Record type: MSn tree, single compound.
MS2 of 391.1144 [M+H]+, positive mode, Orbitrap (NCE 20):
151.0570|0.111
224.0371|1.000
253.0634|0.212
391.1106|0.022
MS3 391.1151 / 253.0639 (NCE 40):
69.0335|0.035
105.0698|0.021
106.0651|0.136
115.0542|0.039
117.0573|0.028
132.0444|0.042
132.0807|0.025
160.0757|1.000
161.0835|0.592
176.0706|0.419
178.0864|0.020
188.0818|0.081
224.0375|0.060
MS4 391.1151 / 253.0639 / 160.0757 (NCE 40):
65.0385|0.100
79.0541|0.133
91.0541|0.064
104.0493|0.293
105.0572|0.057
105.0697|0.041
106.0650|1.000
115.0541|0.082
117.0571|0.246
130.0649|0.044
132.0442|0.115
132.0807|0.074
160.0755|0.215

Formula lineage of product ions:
C19H23N2O3S2+, minus C8H10S gives C11H13N2O3S+, minus CH3NO2S gives C10H10NO+
Neutral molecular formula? C19H22N2O3S2
Which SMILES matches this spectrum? c12scc(CNS(=O)(=O)c3ccc(N4CCCC4=O)cc3)c1CCCC2
